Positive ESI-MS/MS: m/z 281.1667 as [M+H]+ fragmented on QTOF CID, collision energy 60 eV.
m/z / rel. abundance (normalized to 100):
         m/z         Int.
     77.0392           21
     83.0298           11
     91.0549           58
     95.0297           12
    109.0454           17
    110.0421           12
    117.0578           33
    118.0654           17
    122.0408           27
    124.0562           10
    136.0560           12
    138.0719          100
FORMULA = C15H21FN2O2
SMILES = O=C(O)CCCCN1CCN(c2ccccc2F)CC1
NAME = 5-[4-(2-fluorophenyl)piperazin-1-yl]pentanoic acid
